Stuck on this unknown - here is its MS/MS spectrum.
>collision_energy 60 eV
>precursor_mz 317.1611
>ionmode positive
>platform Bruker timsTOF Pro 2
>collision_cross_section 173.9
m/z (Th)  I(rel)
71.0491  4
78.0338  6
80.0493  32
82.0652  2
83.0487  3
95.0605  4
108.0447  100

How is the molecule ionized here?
[M+H]+
Predicted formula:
C16H20N4O3
Best-matching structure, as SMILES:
Cc1cc[nH]c1C(=O)NCC1CCOC1c1nc(C2CC2)no1
